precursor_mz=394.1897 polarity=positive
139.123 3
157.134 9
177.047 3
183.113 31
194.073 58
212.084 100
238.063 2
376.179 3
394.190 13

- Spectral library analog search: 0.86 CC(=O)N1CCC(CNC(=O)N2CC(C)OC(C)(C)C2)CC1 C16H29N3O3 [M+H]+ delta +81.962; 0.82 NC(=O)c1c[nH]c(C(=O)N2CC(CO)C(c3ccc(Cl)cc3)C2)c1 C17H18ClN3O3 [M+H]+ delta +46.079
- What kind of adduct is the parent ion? [M+H]+
- Monoisotopic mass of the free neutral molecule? 393.1819
- Possible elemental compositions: C11H21F6N9 (0.0 ppm), C20H28ClN3O3 (+1.3 ppm), C16H29F2N5S2 (-2.1 ppm), C10H26ClF2N9O3 (+2.3 ppm), C14H30ClF2N3O5 (-4.5 ppm); 40 CHNOPSFCl formulas within 5 ppm
- Predicted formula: C20H28ClN3O3
- Write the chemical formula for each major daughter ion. 212.084 C11H15ClNO+; 194.073 C11H13ClN+; 183.113 C9H15N2O2+; 157.134 C8H17N2O+; 139.123 C8H15N2+
- Functional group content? amide; alcohol; urea; benzene ring; piperidine; pyrrolidine; aryl chloride
- Compound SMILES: CC(=O)N1CCC(CNC(=O)N2CCC(O)(Cc3cccc(Cl)c3)C2)CC1
- Name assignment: N-[(1-acetylpiperidin-4-yl)methyl]-3-[(3-chlorophenyl)methyl]-3-hydroxypyrrolidine-1-carboxamide
- Instrument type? Orbitrap ID-X
- Energy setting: NCE 20
